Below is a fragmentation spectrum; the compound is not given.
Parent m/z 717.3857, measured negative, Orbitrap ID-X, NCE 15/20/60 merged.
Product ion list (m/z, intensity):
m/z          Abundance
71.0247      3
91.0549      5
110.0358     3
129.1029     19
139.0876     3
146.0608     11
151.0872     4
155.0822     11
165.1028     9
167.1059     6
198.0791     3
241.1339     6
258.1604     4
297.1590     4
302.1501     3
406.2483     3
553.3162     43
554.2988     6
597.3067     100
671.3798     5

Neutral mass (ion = [M+HCOO]-): 717.3857 - 44.9982 = 672.3875 Da.
Considering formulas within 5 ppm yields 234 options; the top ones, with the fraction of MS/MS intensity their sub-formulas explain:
C33H53N8O5P -0.2 ppm, 100%
C40H53FN4O2S +0.3 ppm, 100%
C32H49FN10O5 +0.5 ppm, 97%
C39H52N4O6 -1.8 ppm, 100%
Coverage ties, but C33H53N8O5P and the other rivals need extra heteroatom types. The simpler C39H52N4O6 is right (-1.8 ppm; RDBE 16).
Peak-by-peak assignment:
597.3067 C35H41N4O5-, loss of C5H12O3
165.1028 C9H13N2O-, loss of C31H40N2O7
155.0822 C7H11N2O2-, loss of C33H42N2O6
146.0608 C9H8NO-, loss of C31H45N3O7
129.1029 C6H13N2O-, loss of C34H40N2O7
Cleaved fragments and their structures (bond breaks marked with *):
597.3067 *C(=O)NC(Cc1ccccc1)C(O)CC(Cc1ccccc1)C(=O)NC(CC(C)C)C(=O)NC(Cc1ccccc1)C(N)=O
165.1028 *NC(Cc1ccccc1)C(N)=O
155.0822 *NC(=O)C(CC(C)C)NC(*)=O
146.0608 *C(Cc1ccccc1)C(N)=O
Which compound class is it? Organic acids and derivatives > Peptidomimetics > Hybrid peptides
This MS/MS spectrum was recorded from CC(C)CC(NC(=O)C(Cc1ccccc1)CC(O)C(Cc1ccccc1)NC(=O)OC(C)(C)C)C(=O)NC(Cc1ccccc1)C(N)=O, which has the formula C39H52N4O6.
